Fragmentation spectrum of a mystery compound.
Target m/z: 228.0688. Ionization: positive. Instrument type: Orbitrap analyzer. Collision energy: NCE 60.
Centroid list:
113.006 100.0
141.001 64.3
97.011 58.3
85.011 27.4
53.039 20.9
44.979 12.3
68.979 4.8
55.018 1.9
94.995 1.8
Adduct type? [M+H]+
Computed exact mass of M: 227.0616
Report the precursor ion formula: C10H14NO3S+
Interpreted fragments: 141.001 C6H5O2S+, 113.006 C5H5OS+, 97.011 C5H5S+
What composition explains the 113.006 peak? C5H5OS+
Neutral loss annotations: C4H9NO (morpholine) to 141.001
What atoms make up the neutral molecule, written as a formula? C10H13NO3S
IHD? 5
Structural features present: carboxylic acid; tertiary amine; morpholine; thiophene
What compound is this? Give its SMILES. O=C(O)c1ccc(CN2CCOCC2)s1
Molecule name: 5-(morpholin-4-ylmethyl)thiophene-2-carboxylic acid
